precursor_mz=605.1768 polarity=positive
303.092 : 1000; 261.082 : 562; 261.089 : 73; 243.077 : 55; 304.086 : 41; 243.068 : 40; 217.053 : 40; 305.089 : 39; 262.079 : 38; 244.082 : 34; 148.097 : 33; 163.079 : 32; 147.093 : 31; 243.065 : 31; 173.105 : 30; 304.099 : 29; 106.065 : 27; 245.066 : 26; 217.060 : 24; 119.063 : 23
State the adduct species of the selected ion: [2M+H]+
Elemental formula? C14H14N4O2S
Top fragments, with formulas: 261.082 C12H13N4OS+
Identify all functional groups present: amide, benzene ring
Predicted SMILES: CC(=O)N1CCCN(C(=O)c2cnsn2)c2ccccc21
Instrument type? Bruker timsTOF Pro 2
Which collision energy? 20/40/60 eV combined
